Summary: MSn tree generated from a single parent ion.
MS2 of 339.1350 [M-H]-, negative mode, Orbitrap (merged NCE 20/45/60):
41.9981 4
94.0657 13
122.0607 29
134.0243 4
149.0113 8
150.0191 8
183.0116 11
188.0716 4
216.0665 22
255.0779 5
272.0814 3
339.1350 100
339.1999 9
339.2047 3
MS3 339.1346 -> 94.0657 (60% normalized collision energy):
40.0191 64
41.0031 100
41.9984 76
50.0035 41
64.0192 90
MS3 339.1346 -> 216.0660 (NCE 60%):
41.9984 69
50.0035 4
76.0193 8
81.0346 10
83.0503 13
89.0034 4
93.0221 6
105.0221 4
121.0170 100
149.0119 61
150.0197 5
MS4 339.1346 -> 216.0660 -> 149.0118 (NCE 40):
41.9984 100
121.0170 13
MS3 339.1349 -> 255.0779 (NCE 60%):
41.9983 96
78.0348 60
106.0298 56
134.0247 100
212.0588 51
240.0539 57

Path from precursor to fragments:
C19H19N2O4- -(C13H11NO4)-> C6H8N-
C19H19N2O4- -(C7H9NO)-> C12H10NO3- -(C5H7)-> C7H3NO3-
C19H19N2O4- -(C5H8O)-> C14H11N2O3-
Formula: C19H20N2O4
Smiles: CCc1cc(C(=O)Nc2ccc3c(c2)OC2(CCCC2)O3)cc(=O)[nH]1
